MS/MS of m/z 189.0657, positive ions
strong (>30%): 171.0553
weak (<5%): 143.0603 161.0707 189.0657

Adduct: [M+H]+
Neutral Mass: 188.0586
Formula: C10H8N2O2
Precursor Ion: C10H9N2O2+
Groups: carboxylic acid; benzene ring; imidazole
Name: 2-(1H-imidazol-2-yl)benzoic acid
Smiles: O=C(O)c1ccccc1-c1ncc[nH]1
Instrument: Orbitrap ID-X
Collision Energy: NCE 30
